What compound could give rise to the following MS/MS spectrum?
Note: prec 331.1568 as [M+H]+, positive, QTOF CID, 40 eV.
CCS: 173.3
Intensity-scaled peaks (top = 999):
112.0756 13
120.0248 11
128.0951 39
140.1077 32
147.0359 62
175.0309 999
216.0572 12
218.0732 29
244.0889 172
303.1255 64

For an [M+H]+ ion, the uncharged species has mass 331.1568 - 1.0073 = 330.1495 Da.
Taking C17H19FN4O2 from the 49 candidates at 10 ppm (+1.0 ppm error, RDBE 10).
Product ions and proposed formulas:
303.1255 C15H16FN4O2+, loss of ethylene (C2H4)
244.0889 C13H11FN3O+, loss of morpholine (C4H9NO)
175.0309 C9H4FN2O+, loss of C8H16N2O
147.0359 C8H4FN2+, loss of C9H16N2O2
140.1077 C8H14NO+, loss of C9H6FN3O
128.0951 C6H12N2O+, loss of C11H8FN2O
Likely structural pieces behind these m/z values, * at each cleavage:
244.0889 *C1CCN(C(=O)c2cc3nccnc3cc2F)C1
175.0309 *C(=O)c1cc2nccnc2cc1F
147.0359 *c1cc2nccnc2cc1F
140.1077 *CCC(C*)N1CCOCC1
Answer: 6-fluoro-7-[3-(morpholin-4-yl)pyrrolidine-1-carbonyl]quinoxaline; C17H19FN4O2; O=C(c1cc2nccnc2cc1F)N1CCC(N2CCOCC2)C1
